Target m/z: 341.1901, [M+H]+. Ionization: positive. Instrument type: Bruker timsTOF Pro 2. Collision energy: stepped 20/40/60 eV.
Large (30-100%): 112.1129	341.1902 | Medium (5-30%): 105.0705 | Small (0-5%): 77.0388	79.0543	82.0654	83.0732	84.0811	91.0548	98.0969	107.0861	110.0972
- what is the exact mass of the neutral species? 340.1821
- Candidate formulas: C17H28N2O3S (+2.2 ppm), C16H30ClFO4 (+3.4 ppm), C19H29ClO3 (+6.8 ppm), C16H27F3O4 (-9.8 ppm), C13H30ClN4O2P (+9.8 ppm); 41 CHNOPSFCl formulas within 10 ppm
- Molecular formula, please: C17H28N2O3S
- Main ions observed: 112.1129 C7H14N+; 110.0972 C7H12N+; 105.0705 C8H9+
- Indicative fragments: 84.0811 = tetrahydropyridinium (piperidine type); 77.0388 = phenyl
- Predicted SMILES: COc1ccc(S(=O)(=O)N(C)CC2CCN(C)CC2)c(C)c1C
